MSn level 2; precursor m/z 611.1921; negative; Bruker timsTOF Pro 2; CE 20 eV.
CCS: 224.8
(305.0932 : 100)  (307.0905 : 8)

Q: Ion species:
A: [2M-H]-
Q: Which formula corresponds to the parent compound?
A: C13H15ClN6O
Q: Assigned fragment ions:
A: 305.0932 C13H14ClN6O-
